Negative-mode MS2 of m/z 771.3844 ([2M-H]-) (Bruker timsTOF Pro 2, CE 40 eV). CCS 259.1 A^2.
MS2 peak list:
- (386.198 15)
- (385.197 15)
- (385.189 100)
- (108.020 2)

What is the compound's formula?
C20H26N4O4
Which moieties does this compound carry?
amide, phenol, benzene ring, pyrazole
Structure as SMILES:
CC(C)NC(=O)c1cnn2c1CC(CNC(=O)COc1ccc(O)cc1)CC2
